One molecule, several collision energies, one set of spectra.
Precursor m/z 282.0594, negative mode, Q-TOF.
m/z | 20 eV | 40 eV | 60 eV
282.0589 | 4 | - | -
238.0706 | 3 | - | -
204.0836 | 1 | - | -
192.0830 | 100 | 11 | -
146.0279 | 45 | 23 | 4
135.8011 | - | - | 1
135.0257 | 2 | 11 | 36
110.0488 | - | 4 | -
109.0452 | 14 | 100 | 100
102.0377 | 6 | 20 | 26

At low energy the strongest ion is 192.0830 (C11H11FNO-), but at high energy 109.0452 (C7H6F-) outgrows it.
Which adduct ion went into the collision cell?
[M-H]-
What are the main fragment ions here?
192.0830 C11H11FNO-, 146.0279 C5H8NO2S-, 135.0257 C8H4FO-, 109.0452 C7H6F-, 102.0377 C4H8NS-
Predicted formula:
C13H14FNO3S
Top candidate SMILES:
O=C(Cc1ccc(F)cc1)NC1(C(=O)O)CCSC1
